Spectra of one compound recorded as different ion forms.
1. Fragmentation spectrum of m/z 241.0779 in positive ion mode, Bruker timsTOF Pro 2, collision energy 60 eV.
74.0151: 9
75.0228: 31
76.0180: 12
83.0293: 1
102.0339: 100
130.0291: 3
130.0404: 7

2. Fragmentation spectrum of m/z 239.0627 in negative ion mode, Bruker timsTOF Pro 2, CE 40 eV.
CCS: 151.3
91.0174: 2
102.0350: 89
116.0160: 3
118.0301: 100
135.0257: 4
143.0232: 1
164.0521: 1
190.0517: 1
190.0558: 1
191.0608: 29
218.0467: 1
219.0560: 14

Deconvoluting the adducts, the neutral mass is 240.0706 from 241.0779 as [M+H]+, 240.0700 from 239.0627 as [M-H]-.
{"formula": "C14H9FN2O", "fragments": "from the [M-H]- precursor, 219.0560 C14H7N2O-, 191.0608 C13H7N2-, 118.0301 C7H4NO-, 116.0160 C7H2NO-, 102.0350 C7H4N-", "smiles": "N#Cc1cccc(C(=O)Nc2ccccc2F)c1"}
